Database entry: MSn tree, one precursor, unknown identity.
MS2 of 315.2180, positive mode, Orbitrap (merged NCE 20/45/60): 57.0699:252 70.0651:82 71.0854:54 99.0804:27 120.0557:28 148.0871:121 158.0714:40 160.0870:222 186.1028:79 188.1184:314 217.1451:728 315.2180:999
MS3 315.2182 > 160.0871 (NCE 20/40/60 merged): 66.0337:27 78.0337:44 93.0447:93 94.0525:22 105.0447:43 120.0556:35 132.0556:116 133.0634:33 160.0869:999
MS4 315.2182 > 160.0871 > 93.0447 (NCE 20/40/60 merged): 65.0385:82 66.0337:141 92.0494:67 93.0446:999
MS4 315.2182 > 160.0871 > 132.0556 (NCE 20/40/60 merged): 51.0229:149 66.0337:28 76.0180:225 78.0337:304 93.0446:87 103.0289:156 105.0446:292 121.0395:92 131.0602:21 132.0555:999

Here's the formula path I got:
C18H27N4O+ -(C9H17NO)-> C9H10N3+ -(C2H4)-> C7H6N3+
Ion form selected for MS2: [M+H]+
Formula: C18H26N4O
Tentative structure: CCn1c(C2CCN(C(=O)CC(C)(C)C)C2)nc2cccnc21
Structure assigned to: 1-(3-{3-ETHYL-3H-IMIDAZO[4,5-B]PYRIDIN-2-YL}PYRROLIDIN-1-YL)-3,3-DIMETHYLBUTAN-1-ONE
